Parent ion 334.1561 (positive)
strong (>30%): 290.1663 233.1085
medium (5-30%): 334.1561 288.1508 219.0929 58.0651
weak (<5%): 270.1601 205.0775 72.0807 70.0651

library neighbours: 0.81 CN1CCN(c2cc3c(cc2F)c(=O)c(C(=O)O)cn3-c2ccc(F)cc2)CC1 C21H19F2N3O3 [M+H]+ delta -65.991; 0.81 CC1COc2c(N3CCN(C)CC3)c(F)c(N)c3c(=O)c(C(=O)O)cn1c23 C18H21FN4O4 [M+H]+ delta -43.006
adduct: [M+H]+
neutral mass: 333.1489
candidate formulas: C17H20FN3O3 (-0.1 ppm), C15H22F3N3S (+0.5 ppm), C12H23F4N3OS (-2.9 ppm), C12H24ClN7S (-4.3 ppm); 23 CHNOPSFCl formulas within 5 ppm
formula: C17H20FN3O3
fragments: 290.1663 C16H21FN3O+; 288.1508 C16H19FN3O+; 270.1601 C16H20N3O+; 233.1085 C13H14FN2O+; 219.0929 C12H12FN2O+; 58.0651 C3H8N+
neutral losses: CO2 (carbon dioxide) to 290.1663; CH2O2 (formic acid (or H2O + CO)) to 288.1508
rdbe: 9
class: Quinoline carboxylic acids
name: Pefloxacin
smiles: CCn1cc(C(=O)O)c(=O)c2cc(F)c(N3CCN(C)CC3)cc21
instrument: Orbitrap ID-X
collision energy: NCE 30
